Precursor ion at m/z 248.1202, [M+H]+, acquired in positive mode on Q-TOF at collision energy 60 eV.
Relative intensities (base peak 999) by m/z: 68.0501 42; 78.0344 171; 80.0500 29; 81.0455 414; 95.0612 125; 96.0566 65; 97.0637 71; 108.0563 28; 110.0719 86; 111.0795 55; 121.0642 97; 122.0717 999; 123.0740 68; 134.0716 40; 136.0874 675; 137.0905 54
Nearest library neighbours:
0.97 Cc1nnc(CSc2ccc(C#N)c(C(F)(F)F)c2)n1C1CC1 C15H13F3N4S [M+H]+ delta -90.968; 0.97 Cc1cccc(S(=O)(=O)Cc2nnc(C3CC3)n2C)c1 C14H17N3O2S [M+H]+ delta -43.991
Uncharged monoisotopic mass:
247.1121
Formulas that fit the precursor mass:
C5H16ClF2N7 (+2.2 ppm), C13H14FN3O (+3.4 ppm), C7H16F3N3O3 (-5.9 ppm); 11 CHNOPSFCl formulas within 10 ppm
So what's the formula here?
C13H14FN3O
Parent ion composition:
C13H15FN3O+
Can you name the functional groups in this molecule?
benzene ring, aryl fluoride
Annotation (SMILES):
Cn1c(COc2cccc(F)c2)nnc1C1CC1
